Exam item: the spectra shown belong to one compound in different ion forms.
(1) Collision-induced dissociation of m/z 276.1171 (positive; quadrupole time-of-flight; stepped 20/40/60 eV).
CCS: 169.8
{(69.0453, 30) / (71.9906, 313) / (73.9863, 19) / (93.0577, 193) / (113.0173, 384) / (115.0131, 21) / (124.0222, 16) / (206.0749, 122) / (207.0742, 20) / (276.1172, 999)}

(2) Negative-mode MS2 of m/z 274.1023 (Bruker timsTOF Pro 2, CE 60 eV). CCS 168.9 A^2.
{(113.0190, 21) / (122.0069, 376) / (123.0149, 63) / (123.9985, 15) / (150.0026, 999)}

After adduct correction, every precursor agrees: 275.1098 from 276.1171 as [M+H]+, 275.1096 from 274.1023 as [M-H]-.
{"formula": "C14H17N3OS", "fragments": "from the [M+H]+ precursor, 206.0749 C10H12N3S+, 113.0173 C4H5N2S+, 93.0577 C6H7N+, 69.0453 C3H5N2+", "smiles": "CC(C)C(=O)Nc1ccc(Sc2nccn2C)cc1"}
